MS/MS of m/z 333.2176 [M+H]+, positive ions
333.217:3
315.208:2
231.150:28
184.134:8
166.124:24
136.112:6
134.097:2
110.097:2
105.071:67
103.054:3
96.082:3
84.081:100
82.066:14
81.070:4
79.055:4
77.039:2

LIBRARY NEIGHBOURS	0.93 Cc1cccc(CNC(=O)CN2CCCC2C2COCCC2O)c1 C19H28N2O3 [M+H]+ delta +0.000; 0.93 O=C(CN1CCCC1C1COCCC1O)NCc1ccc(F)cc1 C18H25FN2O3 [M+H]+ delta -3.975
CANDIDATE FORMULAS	C19H28N2O3 (+1.0 ppm), C9H26F2N8O3 (+2.2 ppm), C12H25FN8O2 (+5.6 ppm), C15H24N8O (+9.1 ppm), C14H26F2N6O (-9.9 ppm); 18 CHNOPSFCl formulas within 10 ppm
FORMULA	C19H28N2O3
SMILES	Cc1ccc(CNC(=O)CN2CCCC2C2COCCC2O)cc1
INSTRUMENT	Bruker timsTOF Pro 2
COLLISION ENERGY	40 eV
CCS	184.1
